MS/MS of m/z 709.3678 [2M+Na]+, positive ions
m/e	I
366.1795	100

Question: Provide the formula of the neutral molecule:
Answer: C19H25N3O3
Question: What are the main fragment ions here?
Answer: 366.1795 C19H25N3NaO3+
Question: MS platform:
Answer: Bruker timsTOF Pro 2
Question: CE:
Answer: 20 eV
Question: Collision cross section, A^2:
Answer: 256.2
